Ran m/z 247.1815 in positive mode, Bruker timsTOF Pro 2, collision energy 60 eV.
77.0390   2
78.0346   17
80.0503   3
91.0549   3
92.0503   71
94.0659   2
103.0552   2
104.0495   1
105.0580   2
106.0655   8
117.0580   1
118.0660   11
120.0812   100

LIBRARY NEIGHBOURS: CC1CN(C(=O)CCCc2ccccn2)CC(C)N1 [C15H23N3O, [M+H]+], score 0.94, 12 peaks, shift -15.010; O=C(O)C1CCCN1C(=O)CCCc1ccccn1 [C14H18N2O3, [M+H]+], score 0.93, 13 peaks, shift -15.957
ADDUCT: [M+H]+
CANDIDATE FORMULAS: C12H23FN2O2 (-0.5 ppm), C13H27O2P (-2.6 ppm), C15H22N2O (+4.1 ppm); 5 CHNOPSFCl formulas within 10 ppm
FORMULA: C15H22N2O
PRECURSOR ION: C15H23N2O+
FRAGMENTS: 120.0812 C8H10N+, 118.0660 C8H8N+, 106.0655 C7H8N+, 92.0503 C6H6N+, 91.0549 C7H7+, 78.0346 C5H4N+
SMILES: CN(C(=O)CCCc1ccccn1)C1CCCC1
